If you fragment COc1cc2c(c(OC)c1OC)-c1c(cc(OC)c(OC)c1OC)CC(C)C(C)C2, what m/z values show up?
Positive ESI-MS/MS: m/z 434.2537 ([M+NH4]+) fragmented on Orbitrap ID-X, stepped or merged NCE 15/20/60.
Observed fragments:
241.086 4
242.094 9
257.081 2
258.088 4
270.089 4 C16H14O4+
271.097 2 C16H15O4+
273.112 3 C16H17O4+
285.112 15 C17H17O4+
286.084 3 C16H14O5+
301.107 22 C17H17O5+
315.123 2 C18H19O5+
316.131 6 C18H20O5+
317.102 3 C17H17O6+
347.149 7 C19H23O6+
402.204 3 C23H30O6+
417.227 100 C24H33O6+
